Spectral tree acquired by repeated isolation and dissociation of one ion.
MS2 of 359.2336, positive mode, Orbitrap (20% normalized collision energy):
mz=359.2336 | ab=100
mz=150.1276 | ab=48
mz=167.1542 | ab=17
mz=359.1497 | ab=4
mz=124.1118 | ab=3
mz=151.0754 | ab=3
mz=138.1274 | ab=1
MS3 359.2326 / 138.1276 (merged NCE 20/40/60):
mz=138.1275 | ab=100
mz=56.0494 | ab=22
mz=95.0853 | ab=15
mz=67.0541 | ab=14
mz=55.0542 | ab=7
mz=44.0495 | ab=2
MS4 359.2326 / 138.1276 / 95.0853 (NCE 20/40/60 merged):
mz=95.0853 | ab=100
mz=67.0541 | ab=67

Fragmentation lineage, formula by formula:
C21H31N2O3+, minus C12H15NO3 gives C9H16N+, minus C2H5N gives C7H11+
Adduct	[M+H]+
Formula	C21H30N2O3
Smiles	COc1ccc(CCC(=O)N2CC(N3CC4CCCC4C3)C2)c(OC)c1
